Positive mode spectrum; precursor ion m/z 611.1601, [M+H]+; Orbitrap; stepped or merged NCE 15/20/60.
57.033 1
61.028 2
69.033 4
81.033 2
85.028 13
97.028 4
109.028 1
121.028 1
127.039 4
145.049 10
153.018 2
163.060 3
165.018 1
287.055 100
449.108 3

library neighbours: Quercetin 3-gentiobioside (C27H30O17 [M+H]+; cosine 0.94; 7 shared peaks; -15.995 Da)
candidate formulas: C27H30O16 (-0.9 ppm), C27H32ClF5N2O2S2 (+2.4 ppm), C24H36ClF4O7PS (-2.6 ppm), C26H28F2N4O9S (-2.8 ppm), C15H30ClF6N10O3PS (-4.1 ppm); 514 CHNOPSFCl formulas within 5 ppm
formula: C27H30O16
fragments: 449.108 C21H21O11+; 287.055 C15H11O6+; 163.060 C6H11O5+; 145.049 C6H9O4+; 127.039 C6H7O3+; 97.028 C5H5O2+; 85.028 C4H5O2+; 69.033 C4H5O+
neutral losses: C6H10O5 (an anhydrohexose) to 449.108
smiles: O=c1c(OC2OC(COC3OC(CO)C(O)C(O)C3O)C(O)C(O)C2O)c(-c2ccc(O)cc2)oc2cc(O)cc(O)c12
name: Kaempferol 3-O-gentiobioside
reported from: Senna alata, Tribulus terrestris and others
